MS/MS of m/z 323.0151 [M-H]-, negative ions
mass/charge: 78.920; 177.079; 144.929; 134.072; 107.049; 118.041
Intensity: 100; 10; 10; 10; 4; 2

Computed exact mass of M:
324.0222
State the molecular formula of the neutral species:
C12H13BrN4O2
Which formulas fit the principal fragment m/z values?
177.079 C8H9N4O-, 144.929 C4H2BrO-, 134.072 C7H8N3-, 78.920 Br-
Informative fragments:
78.920 = bromide
Rings/DBs:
8
Q: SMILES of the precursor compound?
O=C(c1ccoc1Br)N1CCCCC1c1nc[nH]n1
Compound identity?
1-(2-bromofuran-3-carbonyl)-2-(1H-1,2,4-triazol-3-yl)piperidine
MS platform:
Bruker timsTOF Pro 2
Which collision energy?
40 eV
Collision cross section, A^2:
163.2
